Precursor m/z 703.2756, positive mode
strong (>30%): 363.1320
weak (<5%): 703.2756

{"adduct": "[2M+Na]+", "formula": "C19H20N2O4", "fragments": "363.1320 C19H20N2NaO4+", "rdbe": "11", "instrument": "Bruker timsTOF Pro 2", "collision_energy": "20 eV", "ccs": "270.5"}
